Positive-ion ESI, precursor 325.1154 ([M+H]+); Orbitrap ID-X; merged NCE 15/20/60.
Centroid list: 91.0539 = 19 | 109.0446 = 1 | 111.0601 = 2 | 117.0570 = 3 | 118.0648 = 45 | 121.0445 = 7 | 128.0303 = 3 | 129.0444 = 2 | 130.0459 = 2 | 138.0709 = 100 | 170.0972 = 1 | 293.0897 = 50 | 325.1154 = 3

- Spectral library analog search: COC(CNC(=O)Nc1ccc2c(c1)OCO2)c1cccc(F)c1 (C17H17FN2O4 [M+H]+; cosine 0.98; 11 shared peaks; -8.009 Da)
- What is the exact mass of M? 324.1086
- So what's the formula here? C16H15F3N2O2
- Annotated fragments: 293.0897 C15H12F3N2O+; 138.0709 C8H9FN+; 121.0445 C8H6F+; 118.0648 C8H8N+; 91.0539 C7H7+
- Neutral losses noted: CH4O (methanol) to 293.0897
- Inferred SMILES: COC(CNC(=O)Nc1c(F)cccc1F)c1cccc(F)c1
